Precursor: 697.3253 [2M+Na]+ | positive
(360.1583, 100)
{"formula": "C21H23NO3", "instrument": "Bruker timsTOF Pro 2", "collision_energy": "40 eV", "ccs": "252.1"}
